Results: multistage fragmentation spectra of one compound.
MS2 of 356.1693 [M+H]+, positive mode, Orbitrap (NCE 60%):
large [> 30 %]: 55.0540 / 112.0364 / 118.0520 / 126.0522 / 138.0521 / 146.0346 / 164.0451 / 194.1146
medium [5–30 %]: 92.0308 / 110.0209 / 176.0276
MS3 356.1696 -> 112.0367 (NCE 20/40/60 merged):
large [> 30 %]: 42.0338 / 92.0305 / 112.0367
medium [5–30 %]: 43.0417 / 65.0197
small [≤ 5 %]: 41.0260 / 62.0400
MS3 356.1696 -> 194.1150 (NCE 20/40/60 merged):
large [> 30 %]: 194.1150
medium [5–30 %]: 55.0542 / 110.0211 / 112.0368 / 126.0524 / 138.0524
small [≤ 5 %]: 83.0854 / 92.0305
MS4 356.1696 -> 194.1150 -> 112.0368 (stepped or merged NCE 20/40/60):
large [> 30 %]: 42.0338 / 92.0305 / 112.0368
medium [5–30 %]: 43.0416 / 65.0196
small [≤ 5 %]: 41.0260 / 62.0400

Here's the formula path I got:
C16H21F3N5O+ -(C13H16N4O)-> C3H5F3N+
C16H21F3N5O+ -(C7H6N4O)-> C9H15F3N+ -(C6H10)-> C3H5F3N+
What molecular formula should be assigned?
C16H20F3N5O
Inferred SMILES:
CC(NC(=O)c1cc2ncccn2n1)C1CCN(CC(F)(F)F)CC1
Common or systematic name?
N-{1-[1-(2,2,2-trifluoroethyl)piperidin-4-yl]ethyl}pyrazolo[1,5-a]pyrimidine-2-carboxamide
